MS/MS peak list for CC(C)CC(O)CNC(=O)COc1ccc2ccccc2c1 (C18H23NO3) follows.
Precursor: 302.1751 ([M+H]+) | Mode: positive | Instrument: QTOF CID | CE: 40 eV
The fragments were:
Low abundance (up to 5%) | 115.055 [C9H7+],155.061,81.070 [C6H9+]
Less abundant (5 to 30%) | 144.057 [C10H8O+],145.065 [C10H9O+],83.085 [C6H11+],112.113 [C7H14N+],185.060 [C12H9O2+],98.061 [C5H8NO+]
Abundant (over 30%) | 127.055 [C10H7+],129.070 [C10H9+],157.065 [C11H9O+]
